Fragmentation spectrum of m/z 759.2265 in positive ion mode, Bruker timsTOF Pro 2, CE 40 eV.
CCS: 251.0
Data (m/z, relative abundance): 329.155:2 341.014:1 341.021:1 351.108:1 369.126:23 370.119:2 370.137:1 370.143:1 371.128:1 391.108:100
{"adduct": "[2M+Na]+", "formula": "C17H18F2N2O5"}
